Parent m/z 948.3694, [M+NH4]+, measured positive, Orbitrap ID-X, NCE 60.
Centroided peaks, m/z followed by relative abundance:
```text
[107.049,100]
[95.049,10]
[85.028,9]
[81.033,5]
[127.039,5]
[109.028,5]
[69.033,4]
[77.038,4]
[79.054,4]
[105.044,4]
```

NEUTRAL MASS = 930.3369
FRAGMENTS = 127.039 C6H7O3+; 109.028 C6H5O2+; 107.049 C7H7O+; 85.028 C4H5O2+; 81.033 C5H5O+; 77.038 C6H5+; 69.033 C4H5O+
FORMULA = C42H58O23
GROUPS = ester; alcohol; glycoside; benzene ring
NAME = Gymnoside III
SMILES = CC(=O)OCC1OC(OC(CC(=O)OCc2ccc(OC3OC(CO)C(O)C(O)C3O)cc2)(CC(C)C)C(=O)OCc2ccc(OC3OC(CO)C(O)C(O)C3O)cc2)C(O)C(O)C1O
